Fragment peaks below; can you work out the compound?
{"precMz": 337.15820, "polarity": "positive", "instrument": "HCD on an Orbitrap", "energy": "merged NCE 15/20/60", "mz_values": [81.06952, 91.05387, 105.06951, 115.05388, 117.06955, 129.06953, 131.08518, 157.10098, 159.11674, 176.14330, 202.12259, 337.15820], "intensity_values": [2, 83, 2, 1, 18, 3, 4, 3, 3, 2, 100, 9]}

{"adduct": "[M+H]+", "formula": "C17H24N2O3S", "smiles": "N1(C(=O)NC2CCS(=O)(=O)C2)CCC(Cc2ccccc2)CC1"}
